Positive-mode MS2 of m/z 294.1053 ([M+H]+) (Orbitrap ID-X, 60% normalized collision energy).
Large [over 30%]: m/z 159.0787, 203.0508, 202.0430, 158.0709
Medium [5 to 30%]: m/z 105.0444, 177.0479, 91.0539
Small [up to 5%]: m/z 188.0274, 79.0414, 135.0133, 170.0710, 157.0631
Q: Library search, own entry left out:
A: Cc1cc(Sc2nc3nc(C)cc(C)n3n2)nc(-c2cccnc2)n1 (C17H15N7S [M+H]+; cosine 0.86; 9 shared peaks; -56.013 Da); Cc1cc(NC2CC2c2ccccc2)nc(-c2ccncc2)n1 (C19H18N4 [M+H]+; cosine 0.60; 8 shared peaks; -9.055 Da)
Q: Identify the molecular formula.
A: C17H15N3S
Q: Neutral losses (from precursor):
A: C7H8 (toluene) to 202.0430
Q: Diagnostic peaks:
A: 91.0539 = benzyl/tropylium
Q: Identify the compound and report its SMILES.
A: Cc1cc(SCc2ccccc2)nc(-c2cccnc2)n1
